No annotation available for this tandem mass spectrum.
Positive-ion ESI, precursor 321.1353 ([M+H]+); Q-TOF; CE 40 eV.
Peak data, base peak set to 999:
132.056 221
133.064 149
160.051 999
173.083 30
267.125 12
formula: C18H16N4O2
smiles: C#CCOc1ccc(N(C)C(=O)c2cnc3c(c2)ncn3C)cc1
name: N,3-dimethyl-N-[4-(prop-2-yn-1-yloxy)phenyl]-3H-imidazo[4,5-b]pyridine-6-carboxamide
